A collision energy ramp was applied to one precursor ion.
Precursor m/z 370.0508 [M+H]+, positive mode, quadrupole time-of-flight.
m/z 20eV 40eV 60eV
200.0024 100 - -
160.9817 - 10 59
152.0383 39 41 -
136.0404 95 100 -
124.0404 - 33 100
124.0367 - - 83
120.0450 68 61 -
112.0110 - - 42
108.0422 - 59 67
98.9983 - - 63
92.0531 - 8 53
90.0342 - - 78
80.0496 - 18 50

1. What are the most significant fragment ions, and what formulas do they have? 200.0024 C7H6NO4S+, 160.9817 C6H6ClOS+, 136.0404 C7H6NO2+, 120.0450 C7H6NO+, 90.0342 C6H4N+
2. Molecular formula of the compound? C16H16ClNO5S
3. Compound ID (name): 3-(5-chloro-2-ethoxy-4-methylbenzenesulfonamido)benzoic acid
4. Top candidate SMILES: CCOc1cc(C)c(Cl)cc1S(=O)(=O)Nc1cccc(C(=O)O)c1
